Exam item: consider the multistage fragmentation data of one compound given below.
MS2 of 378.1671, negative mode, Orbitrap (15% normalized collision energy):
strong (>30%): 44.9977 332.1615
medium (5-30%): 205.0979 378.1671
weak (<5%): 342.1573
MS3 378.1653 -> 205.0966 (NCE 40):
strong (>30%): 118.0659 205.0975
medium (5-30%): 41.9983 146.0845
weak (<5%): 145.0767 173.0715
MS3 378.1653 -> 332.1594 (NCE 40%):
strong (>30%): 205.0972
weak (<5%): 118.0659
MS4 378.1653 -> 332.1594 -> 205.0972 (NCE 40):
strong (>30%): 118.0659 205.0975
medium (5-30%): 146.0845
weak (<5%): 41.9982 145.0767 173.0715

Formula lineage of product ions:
C18H24N3O6- -(CH2O2)-> C17H22N3O4- -(C6H9NO2)-> C11H13N2O2-
Q: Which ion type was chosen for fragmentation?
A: [M+HCOO]-
Q: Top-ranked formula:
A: C17H23N3O4
Q: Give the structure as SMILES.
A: COC(=O)N1CCc2ccc(NC(=O)NC3CCOCC3)cc2C1
